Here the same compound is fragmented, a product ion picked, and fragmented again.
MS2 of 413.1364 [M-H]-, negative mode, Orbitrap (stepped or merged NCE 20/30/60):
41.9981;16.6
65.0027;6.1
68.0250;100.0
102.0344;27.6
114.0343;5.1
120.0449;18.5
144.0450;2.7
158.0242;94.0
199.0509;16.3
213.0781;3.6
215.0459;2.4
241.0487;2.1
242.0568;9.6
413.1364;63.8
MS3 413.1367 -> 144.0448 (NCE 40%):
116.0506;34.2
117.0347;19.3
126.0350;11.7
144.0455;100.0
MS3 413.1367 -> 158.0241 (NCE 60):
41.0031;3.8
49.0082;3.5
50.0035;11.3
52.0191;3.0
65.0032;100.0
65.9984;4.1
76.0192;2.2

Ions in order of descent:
C22H17N6O3- -(C13H11N5O2)-> C9H6NO-
1. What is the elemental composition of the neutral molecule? C22H18N6O3
2. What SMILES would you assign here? Cc1noc2nc(-c3ccco3)cc(C(=O)NCc3ccccc3Cn3cncn3)c12
